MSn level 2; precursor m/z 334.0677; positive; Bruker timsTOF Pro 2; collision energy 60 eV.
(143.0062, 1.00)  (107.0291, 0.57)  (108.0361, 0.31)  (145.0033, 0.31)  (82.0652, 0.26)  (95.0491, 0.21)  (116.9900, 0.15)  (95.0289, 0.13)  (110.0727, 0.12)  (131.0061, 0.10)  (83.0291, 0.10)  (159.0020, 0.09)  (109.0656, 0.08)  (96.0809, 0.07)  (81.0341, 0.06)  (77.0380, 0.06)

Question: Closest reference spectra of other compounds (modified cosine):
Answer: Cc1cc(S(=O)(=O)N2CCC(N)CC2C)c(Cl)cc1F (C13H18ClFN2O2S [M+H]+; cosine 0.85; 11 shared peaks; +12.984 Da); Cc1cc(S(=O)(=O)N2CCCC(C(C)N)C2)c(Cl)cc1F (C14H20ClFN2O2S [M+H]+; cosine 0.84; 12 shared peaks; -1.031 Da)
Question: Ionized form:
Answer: [M+H]+
Question: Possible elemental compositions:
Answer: C9H14F3N3O5S (-0.6 ppm), C14H17ClFNO3S (+0.8 ppm), C9H21Cl2N5S2 (-3.4 ppm), C8H18ClFN5O2PS (+3.9 ppm), C14H20ClNO2S2 (-5.9 ppm); 87 CHNOPSFCl formulas within 10 ppm
Question: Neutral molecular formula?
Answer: C14H17ClFNO3S
Question: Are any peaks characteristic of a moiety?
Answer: 77.0380 = phenyl
Question: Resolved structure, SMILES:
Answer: Cc1cc(S(=O)(=O)N2CCC3(CCOC3)C2)c(Cl)cc1F
